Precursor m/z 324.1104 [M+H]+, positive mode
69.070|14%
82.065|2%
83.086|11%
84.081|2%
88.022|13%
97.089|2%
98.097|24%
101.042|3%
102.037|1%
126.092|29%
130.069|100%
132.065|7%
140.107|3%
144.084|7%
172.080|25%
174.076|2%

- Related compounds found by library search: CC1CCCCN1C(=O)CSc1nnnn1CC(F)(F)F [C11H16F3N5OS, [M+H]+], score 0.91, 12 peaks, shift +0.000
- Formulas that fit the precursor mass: C9H19F2NO9 (+1.0 ppm), C11H16F3N5OS (+1.1 ppm), C10H21ClF3N3OS (-4.6 ppm), C8H20F3N5OS2 (-9.3 ppm); 54 CHNOPSFCl formulas within 10 ppm
- Suggest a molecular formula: C11H16F3N5OS
- Ring/double-bond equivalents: 5
- Structure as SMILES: CC1CCN(C(=O)CSc2nnnn2CC(F)(F)F)CC1
- Instrument: Bruker timsTOF Pro 2
- Which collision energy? 40 eV
- Collision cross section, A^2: 167.4
